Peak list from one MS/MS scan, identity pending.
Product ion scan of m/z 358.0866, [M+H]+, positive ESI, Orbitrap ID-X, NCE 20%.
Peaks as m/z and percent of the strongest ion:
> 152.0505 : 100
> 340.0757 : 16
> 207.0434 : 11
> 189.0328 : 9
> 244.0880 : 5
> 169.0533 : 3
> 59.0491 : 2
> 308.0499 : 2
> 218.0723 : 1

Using [M+H]+, the arithmetic 358.0866 - 1.0073 gives 357.0793 Da for M.
Of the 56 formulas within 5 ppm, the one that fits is C14H16FN3O5S (-0.4 ppm, RDBE 8).
Breaking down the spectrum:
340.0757 C14H15FN3O4S+, loss of water (H2O)
189.0328 C6H9N2O3S+, loss of C8H8FNO2
152.0505 C8H7FNO+, loss of C6H10N2O4S
Here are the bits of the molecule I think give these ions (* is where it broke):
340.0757 *C(=O)c1c(C)ccc(F)c1NS(=O)(=O)c1cnn(CCOC)c1
189.0328 *S(=O)(=O)c1cnn(CCOC)c1
152.0505 *Nc1c(F)ccc(C)c1C(*)=O
The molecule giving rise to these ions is COCCn1cc(S(=O)(=O)Nc2c(F)ccc(C)c2C(=O)O)cn1 (C14H16FN3O5S).
